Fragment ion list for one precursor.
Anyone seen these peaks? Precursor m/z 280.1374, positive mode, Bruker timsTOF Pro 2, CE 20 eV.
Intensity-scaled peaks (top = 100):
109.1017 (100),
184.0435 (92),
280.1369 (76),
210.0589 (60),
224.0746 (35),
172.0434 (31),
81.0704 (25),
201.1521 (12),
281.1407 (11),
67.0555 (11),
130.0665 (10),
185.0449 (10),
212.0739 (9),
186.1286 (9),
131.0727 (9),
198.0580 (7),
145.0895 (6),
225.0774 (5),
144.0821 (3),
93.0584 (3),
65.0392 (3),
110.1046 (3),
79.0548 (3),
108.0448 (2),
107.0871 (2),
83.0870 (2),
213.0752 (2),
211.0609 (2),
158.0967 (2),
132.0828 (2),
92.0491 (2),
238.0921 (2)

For [M+H-H2O]+ the neutral molecule weighs 280.1374 + 17.0033 = 297.1407.
19 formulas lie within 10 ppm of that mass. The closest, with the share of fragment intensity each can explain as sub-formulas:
C12H24FNO4S -1.1 ppm, 38%
C13H17F2N5O +1.9 ppm, 64%
C15H23NO3S +2.8 ppm, 80%
C10H24ClN5OS +5.7 ppm, 44%
A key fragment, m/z 201.1521, matches C14H19N+ derived from C15H23NO3S and has no counterpart in C13H17F2N5O.
C15H23NO3S accounts for the largest share of fragment intensity and is selected (+2.8 ppm, RDBE 5).
Fragment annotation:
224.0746 C11H14NO2S+, loss of C4H8
210.0589 C10H12NO2S+, loss of C5H10
201.1521 C14H19N+, loss of CH3O2S
184.0435 C8H10NO2S+, loss of C7H12
172.0434 C7H10NO2S+, loss of C8H12
109.1017 C8H13+, loss of C7H9NO2S
81.0704 C6H9+, loss of C9H13NO2S
Interpreted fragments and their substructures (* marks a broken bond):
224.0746 *C1(CNc2ccccc2S(C)(=O)=O)CC1
210.0589 *C1(CNc2ccccc2S(*)(=O)=O)CC1
201.1521 *c1ccccc1NCC1(C(*)C(C)C)CC1
184.0435 *CNc1ccccc1S(C)(=O)=O
Result: 1-(1-{[(2-methanesulfonylphenyl)amino]methyl}cyclopropyl)-2-methylpropan-1-ol | C15H23NO3S | CC(C)C(O)C1(CNc2ccccc2S(C)(=O)=O)CC1
